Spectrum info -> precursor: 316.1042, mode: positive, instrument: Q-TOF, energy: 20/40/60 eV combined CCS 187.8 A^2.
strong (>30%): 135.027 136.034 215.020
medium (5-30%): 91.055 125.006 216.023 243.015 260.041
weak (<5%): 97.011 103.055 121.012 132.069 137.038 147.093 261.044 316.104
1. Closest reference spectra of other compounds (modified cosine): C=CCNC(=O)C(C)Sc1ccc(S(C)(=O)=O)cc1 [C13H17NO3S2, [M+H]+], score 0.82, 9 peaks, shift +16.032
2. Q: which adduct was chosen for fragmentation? [M+H]+
3. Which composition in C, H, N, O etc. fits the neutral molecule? C14H21NO3S2
4. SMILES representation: c1cc(S(C)(=O)=O)ccc1SC(C)C(=O)NC(C)(C)C
